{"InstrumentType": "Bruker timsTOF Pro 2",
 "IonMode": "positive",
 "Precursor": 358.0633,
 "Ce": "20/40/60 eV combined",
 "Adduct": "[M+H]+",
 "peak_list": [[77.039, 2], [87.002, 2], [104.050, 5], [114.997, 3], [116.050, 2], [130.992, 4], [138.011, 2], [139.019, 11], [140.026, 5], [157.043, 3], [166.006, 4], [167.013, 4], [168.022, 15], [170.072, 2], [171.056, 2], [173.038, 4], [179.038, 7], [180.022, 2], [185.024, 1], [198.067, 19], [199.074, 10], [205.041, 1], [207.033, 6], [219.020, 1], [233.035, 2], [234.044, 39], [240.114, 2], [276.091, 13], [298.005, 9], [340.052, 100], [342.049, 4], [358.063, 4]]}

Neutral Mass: 357.0550
Precursor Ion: C14H17ClN3O4S+
Neutral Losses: H2O (water) to 340.052
Formula: C14H16ClN3O4S
Groups: carboxylic acid, aniline nitrogen, sulfonamide, benzene ring, imidazole, aryl chloride
Smiles: Cc1ccc(Cl)c(C(=O)O)c1NS(=O)(=O)c1cn(C(C)C)cn1
Name: 6-chloro-3-methyl-2-[1-(propan-2-yl)-1H-imidazole-4-sulfonamido]benzoic acid
